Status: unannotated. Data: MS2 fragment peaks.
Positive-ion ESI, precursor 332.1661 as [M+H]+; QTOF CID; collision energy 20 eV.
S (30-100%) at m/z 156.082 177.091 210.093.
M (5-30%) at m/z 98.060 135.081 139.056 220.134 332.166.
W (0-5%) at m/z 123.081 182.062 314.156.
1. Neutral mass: 331.1584
2. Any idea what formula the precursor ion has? C19H23FNO3+
3. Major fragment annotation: 220.134 C13H18NO2+; 210.093 C11H13FNO2+; 177.091 C11H13O2+; 156.082 C8H11FNO+; 139.056 C8H8FO+; 135.081 C9H11O+; 98.060 C5H8NO+
4. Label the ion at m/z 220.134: C13H18NO2+
5. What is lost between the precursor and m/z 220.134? C6H5FO
6. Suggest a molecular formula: C19H22FNO3
7. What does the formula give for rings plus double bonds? 9
8. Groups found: amide, benzene ring, aryl fluoride
9. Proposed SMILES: Cc1ccc(C)c(OCCC(=O)NCCOc2ccccc2F)c1
